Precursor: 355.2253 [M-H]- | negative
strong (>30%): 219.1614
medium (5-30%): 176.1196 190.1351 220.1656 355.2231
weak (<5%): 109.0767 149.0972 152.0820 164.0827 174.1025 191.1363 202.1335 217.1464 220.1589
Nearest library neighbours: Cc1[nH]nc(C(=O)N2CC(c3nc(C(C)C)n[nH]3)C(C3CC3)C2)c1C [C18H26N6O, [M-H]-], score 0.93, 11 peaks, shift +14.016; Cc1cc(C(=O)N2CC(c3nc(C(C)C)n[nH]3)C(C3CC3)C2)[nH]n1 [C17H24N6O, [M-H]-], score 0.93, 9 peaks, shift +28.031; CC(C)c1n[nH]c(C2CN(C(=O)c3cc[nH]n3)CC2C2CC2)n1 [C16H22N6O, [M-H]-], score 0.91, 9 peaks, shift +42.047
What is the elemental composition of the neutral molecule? C19H28N6O
Elemental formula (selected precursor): C19H27N6O-
Seeing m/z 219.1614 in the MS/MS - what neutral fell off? C7H8N2O
Total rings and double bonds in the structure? 9
Structure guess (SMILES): CC(C)c1n[nH]c(C2CN(C(=O)c3cc(C(C)C)[nH]n3)CC2C2CC2)n1
MS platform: Bruker timsTOF Pro 2
CE: 40 eV
CCS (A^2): 206.4
